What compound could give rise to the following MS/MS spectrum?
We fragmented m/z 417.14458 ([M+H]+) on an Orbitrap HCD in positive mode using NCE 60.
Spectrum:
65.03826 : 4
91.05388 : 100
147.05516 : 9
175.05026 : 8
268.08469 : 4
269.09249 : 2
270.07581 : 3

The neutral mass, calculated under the [M+H]+ assumption, is 417.14458 - 1.0073 = 416.1373 Da.
Q: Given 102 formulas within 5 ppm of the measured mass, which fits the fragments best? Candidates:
C24H20N2O5 +0.2 ppm, 100%
C17H25F4O5P -0.6 ppm, 98%
C22H22F2N2O2S +0.7 ppm, 100%
C14H18F2N8O5 +1.2 ppm, 100%
C17H20N8O3S -1.5 ppm, 100%
Tie-break: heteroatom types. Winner C24H20N2O5 (+0.2 ppm, RDBE 16); runner-up C14H18F2N8O5 needs more element kinds.
Given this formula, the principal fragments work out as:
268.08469 C15H12N2O3+, loss of C9H9O2
175.05026 C9H7N2O2+, loss of C15H14O3
147.05516 C8H7N2O+, loss of C16H14O4
91.05388 C7H7+, loss of C17H14N2O5; benzyl/tropylium
65.03826 C5H5+, loss of C19H16N2O5
Substructures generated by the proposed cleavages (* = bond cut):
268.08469 *Oc1ccc(-c2[nH]ncc2Oc2ccc(*)cc2)c(O)c1
91.05388 *Cc1ccccc1
Candidate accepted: COC(=O)c1ccc(Oc2cn[nH]c2-c2ccc(OCc3ccccc3)cc2O)cc1, C24H20N2O5.
Name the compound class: Azoles / Pyrazoles
